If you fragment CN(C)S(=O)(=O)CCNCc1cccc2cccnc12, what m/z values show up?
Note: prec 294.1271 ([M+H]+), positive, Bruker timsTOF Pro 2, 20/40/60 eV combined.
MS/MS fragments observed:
(142.066 100),(249.070 19),(141.058 11),(115.055 11),(294.127 10)
(116.051 5),(171.092 3)
